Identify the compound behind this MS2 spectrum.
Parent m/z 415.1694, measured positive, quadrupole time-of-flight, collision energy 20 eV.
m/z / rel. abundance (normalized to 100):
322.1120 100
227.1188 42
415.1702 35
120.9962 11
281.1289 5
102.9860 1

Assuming [M+H]+, subtracting the adduct gives 415.1694 - 1.0073 = 414.1621 Da for the neutral.
Elemental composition C22H26N2O4S (+1.9 ppm, RDBE 11), picked from 155 formulas within 10 ppm.
Explaining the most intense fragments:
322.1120 C16H20NO4S+, loss of C6H7N
281.1289 C17H17N2O2+, loss of C5H10O2S
227.1188 C14H15N2O+, loss of C8H12O3S
120.9962 C3H5O3S+, loss of C19H22N2O
Cleaved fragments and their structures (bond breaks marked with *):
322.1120 *C(=O)c1ccc(C)c(NC(=O)CCS(=O)(=O)C2CCCC2)c1
281.1289 *CCC(=O)Nc1cc(C(=O)Nc2ccccc2)ccc1C
227.1188 *Nc1cc(C(=O)Nc2ccccc2)ccc1C
120.9962 *C(=O)CCS(*)(=O)=O
Pretty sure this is C(=O)(CCS(=O)(=O)C1CCCC1)Nc1cc(C(=O)Nc2ccccc2)ccc1C - formula checks out as C22H26N2O4S.
